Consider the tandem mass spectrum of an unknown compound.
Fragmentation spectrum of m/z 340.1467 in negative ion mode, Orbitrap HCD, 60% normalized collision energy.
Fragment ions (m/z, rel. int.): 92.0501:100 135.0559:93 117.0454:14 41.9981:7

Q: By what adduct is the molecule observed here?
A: [M-H]-
Q: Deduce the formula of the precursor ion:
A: C19H19FN3O2-
Q: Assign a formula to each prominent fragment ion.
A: 135.0559 C7H7N2O-; 117.0454 C7H5N2-; 92.0501 C6H6N-; 41.9981 CNO-
Q: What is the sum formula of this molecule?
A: C19H20FN3O2
Q: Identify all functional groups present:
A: amide, urea, benzene ring, pyrrolidine, aryl fluoride
Q: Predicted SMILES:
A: NC(=O)c1ccc(NC(=O)N2CCCC2Cc2ccc(F)cc2)cc1
